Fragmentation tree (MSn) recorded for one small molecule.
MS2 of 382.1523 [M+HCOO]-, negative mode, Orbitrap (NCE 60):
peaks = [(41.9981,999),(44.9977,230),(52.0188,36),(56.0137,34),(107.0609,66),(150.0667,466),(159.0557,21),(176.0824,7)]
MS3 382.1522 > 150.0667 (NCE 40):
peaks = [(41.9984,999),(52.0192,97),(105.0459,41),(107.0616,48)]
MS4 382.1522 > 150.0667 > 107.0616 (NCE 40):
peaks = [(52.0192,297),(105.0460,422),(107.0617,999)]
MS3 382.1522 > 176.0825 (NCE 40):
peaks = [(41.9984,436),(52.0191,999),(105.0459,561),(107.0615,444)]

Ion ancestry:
C19H20N5O4- -(C12H12N2O3)-> C7H8N3O- -(CHNO)-> C6H7N2-
C19H20N5O4- -(C10H10N2O3)-> C9H10N3O-
1. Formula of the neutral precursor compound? C18H19N5O2
2. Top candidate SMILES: CC(Cc1nc(-c2ccccc2)no1)NC(=O)c1n[nH]c2c1CCC2
